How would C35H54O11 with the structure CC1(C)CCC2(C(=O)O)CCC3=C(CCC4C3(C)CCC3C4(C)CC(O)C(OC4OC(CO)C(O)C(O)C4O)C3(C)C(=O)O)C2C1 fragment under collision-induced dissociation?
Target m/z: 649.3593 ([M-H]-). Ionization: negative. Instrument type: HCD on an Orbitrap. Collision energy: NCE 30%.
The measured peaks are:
peak_mz | height
--- | ---
59.0135 | 66
71.0135 | 47
89.0241 | 100
101.0241 | 53
113.0242 | 29
119.0348 | 56
131.0342 | 10
143.0346 | 17
161.0457 | 10
179.0559 | 29
425.3073 | 72
